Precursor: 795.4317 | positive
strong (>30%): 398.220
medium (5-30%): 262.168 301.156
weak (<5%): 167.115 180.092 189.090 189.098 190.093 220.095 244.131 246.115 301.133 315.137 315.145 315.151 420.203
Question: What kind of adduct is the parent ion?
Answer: [2M+H]+
Question: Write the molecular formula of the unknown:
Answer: C21H27N5O3
Question: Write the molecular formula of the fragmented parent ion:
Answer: C42H55N10O6+
Question: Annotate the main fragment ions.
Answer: 398.220 C21H28N5O3+; 315.145 C16H19N4O3+; 262.168 C13H20N5O+
Question: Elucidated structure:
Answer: Cc1c(C(=O)N2CCCC2c2cccc3c2OCCO3)nnn1C1CCNCC1
Question: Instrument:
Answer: Bruker timsTOF Pro 2
Question: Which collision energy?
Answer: 40 eV
Question: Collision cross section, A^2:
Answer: 278.4
